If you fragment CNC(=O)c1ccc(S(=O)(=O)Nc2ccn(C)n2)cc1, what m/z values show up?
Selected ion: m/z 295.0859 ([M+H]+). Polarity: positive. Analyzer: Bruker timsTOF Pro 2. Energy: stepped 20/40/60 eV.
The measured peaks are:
HIGH, above 30% of base peak at m/z 96.0562	97.0641	295.0872.
MID, 5-30% at m/z 172.0876	229.1093	231.1245.
LOW, below 5% at m/z 131.0611	145.0766	157.0646	198.0666	200.0822	277.0759.
Collision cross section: 171.5
